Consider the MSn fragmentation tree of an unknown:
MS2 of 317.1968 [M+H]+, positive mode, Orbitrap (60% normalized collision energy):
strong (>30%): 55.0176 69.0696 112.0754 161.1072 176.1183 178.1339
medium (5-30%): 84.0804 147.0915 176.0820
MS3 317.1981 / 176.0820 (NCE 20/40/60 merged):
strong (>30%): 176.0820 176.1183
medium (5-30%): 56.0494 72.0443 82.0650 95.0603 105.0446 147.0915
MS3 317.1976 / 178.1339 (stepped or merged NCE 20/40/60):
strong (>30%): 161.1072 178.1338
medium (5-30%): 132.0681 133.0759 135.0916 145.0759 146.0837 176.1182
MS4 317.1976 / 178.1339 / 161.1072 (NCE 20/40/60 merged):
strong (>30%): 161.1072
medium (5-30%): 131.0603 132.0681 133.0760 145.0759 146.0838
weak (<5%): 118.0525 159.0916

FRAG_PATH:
C17H25N4O2+, minus C8H15NO gives C9H10N3O+
C17H25N4O2+, minus C7H9NO2 gives C10H16N3+, minus H3N gives C10H13N2+
Based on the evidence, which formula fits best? C17H24N4O2. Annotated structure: Cc1ccnc(C2CCN(C(=O)C3(C)CCC(=O)NC3)CC2)n1.
